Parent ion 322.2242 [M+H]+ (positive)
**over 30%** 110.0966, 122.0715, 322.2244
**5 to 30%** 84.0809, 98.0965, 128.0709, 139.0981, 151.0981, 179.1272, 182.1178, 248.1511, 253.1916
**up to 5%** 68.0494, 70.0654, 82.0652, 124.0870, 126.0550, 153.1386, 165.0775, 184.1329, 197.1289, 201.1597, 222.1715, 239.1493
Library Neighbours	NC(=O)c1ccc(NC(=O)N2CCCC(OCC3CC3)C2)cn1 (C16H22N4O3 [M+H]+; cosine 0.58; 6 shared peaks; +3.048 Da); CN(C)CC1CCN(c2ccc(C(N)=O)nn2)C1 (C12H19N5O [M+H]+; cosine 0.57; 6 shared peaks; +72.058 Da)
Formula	C16H27N5O2
Fragments	253.1916 C14H25N2O2+, 248.1511 C12H18N5O+, 151.0981 C7H11N4+, 139.0981 C6H11N4+, 128.0709 C6H10NO2+, 122.0715 C6H8N3+, 110.0966 C7H12N+, 84.0809 C5H10N+
Smiles	CC(C)COC(=O)N1CCC(NC2CCCn3ncnc32)CC1
Name	2-methylpropyl 4-({5H,6H,7H,8H-[1,2,4]triazolo[1,5-a]pyridin-8-yl}amino)piperidine-1-carboxylate
Instrument	Bruker timsTOF Pro 2
Collision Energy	stepped 20/40/60 eV
Ccs	175.4
